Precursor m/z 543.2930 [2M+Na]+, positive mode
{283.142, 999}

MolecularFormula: C15H20N2O2. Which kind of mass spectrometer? Bruker timsTOF Pro 2. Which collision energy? 20 eV. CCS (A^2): 227.4.
